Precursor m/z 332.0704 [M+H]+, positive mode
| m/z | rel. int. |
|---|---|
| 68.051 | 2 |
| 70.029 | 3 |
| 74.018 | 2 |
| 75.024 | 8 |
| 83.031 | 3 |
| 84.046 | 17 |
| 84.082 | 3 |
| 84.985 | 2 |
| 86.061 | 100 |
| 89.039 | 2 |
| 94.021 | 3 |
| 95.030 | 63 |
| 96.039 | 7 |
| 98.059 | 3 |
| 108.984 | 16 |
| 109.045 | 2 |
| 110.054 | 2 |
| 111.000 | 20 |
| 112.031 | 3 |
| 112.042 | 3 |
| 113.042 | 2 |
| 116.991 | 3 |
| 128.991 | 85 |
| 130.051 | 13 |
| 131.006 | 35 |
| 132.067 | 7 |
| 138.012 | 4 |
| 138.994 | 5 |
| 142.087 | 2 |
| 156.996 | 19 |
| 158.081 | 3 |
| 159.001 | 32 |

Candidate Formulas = C14H15ClFNO5 (+2.6 ppm), C12H11F6NO3 (-3.6 ppm), C16H6FN7O (+4.0 ppm), C10H17ClF2N3O3P (-9.9 ppm); 76 CHNOPSFCl formulas within 10 ppm
Formula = C14H15ClFNO5
Precursor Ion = C14H16ClFNO5+
Fragments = 128.991 C6H3ClF+, 95.030 C6H4F+, 86.061 C4H8NO+
Groups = carboxylic acid; amide; benzene ring; morpholine; aryl fluoride; aryl chloride
Smiles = O=C(O)C1CN(C(=O)CCOc2ccc(F)cc2Cl)CCO1
Name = 4-[3-(2-chloro-4-fluorophenoxy)propanoyl]morpholine-2-carboxylic acid
Instrument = Bruker timsTOF Pro 2
Collision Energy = 60 eV
Ccs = 170.2
